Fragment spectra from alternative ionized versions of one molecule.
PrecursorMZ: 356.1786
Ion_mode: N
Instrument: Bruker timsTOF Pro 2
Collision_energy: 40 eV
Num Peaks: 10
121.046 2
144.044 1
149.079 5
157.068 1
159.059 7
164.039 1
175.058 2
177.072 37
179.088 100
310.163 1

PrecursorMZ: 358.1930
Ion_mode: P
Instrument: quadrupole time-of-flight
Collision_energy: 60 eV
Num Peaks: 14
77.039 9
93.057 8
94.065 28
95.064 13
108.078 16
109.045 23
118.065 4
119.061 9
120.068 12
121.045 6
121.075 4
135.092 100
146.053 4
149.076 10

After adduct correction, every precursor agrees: 357.1859 from 356.1786 as [M-H]-; 357.1857 from 358.1930 as [M+H]+.
1. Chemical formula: C20H24FN3O2
2. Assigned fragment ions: from the [M+H]+ precursor, 149.076 C10H10F+, 135.092 C8H11N2+, 120.068 C7H8N2+, 109.045 C7H6F+, 94.065 C6H8N+
3. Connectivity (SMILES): c1(F)cccc(C2(C(=O)NC3CCCc4nn(C)cc43)CCOCC2)c1
